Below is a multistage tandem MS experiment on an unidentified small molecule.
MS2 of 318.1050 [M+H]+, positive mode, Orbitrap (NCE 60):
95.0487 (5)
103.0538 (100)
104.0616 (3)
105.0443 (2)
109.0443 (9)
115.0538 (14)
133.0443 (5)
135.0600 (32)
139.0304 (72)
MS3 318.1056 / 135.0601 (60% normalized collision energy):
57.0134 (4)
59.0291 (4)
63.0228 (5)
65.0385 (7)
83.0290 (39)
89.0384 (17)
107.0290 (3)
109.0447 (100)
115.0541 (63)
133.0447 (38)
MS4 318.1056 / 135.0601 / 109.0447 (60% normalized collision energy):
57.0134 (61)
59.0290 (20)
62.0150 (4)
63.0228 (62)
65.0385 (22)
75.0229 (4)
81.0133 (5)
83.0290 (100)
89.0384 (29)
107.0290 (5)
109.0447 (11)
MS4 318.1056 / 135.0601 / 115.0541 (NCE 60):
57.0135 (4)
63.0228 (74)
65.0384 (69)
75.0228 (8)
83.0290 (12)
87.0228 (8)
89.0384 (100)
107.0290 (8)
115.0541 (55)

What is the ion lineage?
C18H18ClFNO+, minus C9H10ClNO gives C9H8F+, minus C2H2 gives C7H6F+
C18H18ClFNO+, minus C9H10ClNO gives C9H8F+, minus FH gives C9H7+
Formula	C18H17ClFNO
Smiles	O=C(NCCc1ccc(Cl)cc1)C1(c2ccc(F)cc2)CC1
